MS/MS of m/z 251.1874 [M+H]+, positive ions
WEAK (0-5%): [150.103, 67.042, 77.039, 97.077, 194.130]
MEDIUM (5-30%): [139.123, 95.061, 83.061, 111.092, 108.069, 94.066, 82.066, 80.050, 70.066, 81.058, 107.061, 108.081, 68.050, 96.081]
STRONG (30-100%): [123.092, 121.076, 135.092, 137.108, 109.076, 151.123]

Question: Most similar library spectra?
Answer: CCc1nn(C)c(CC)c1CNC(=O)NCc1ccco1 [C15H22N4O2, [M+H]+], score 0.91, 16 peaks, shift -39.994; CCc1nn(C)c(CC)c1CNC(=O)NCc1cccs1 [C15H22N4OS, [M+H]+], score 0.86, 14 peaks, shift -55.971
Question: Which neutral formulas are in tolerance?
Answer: C10H23FN4O2 (-1.5 ppm), C13H22N4O (+3.0 ppm), C11H27N2O2P (-3.6 ppm), C12H27ClN2O (-4.3 ppm); 5 CHNOPSFCl formulas within 10 ppm
Question: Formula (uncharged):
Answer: C13H22N4O
Question: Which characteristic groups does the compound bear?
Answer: urea, pyrazole
Question: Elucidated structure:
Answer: CCc1nn(C)c(CC)c1CNC(=O)N1CCC1
Question: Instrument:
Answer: Bruker timsTOF Pro 2
Question: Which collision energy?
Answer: 60 eV
